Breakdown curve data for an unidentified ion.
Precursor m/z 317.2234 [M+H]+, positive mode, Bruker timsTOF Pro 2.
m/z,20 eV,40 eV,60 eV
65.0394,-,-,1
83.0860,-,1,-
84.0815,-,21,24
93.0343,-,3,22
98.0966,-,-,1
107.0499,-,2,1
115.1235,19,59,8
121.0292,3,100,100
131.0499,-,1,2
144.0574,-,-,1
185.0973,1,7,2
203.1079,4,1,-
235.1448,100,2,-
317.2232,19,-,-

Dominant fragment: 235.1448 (C13H19N2O2+) at low energy, 121.0292 (C7H5O2+) at high energy.
Elemental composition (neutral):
C19H28N2O2
What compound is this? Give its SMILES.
CNCC1CCN(C(=O)c2ccccc2OC2CCCCC2)C1
